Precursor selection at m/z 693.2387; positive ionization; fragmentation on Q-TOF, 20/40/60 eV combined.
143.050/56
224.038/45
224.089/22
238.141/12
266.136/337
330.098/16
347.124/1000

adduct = [2M+H]+
formula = C15H20F2N2O3S
groups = amide, sulfonamide, benzene ring
smiles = CCCN(CC(F)F)C(=O)c1cc2c(c(S(N)(=O)=O)c1)CCC2
